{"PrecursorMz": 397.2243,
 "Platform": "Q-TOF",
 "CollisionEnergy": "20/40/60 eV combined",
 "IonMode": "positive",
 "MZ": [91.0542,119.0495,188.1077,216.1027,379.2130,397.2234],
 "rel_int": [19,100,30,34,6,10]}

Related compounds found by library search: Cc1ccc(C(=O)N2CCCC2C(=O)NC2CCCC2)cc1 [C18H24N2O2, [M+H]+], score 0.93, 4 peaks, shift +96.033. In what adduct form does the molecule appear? [M+H]+. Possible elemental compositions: C22H28N4O3 (+2.2 ppm), C18H36O7S (-2.9 ppm), C16H30F2N4O5 (-3.5 ppm), C21H32O7 (+5.6 ppm), C10H25F5N10O (+9.4 ppm); 63 CHNOPSFCl formulas within 10 ppm. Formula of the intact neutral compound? C22H28N4O3. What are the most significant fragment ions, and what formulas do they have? 216.1027 C13H14NO2+; 188.1077 C12H14NO+; 119.0495 C8H7O+. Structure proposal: Cc1cccc(C(=O)N2CCCC2C(=O)NC2CC(Cn3cccn3)CC2O)c1.
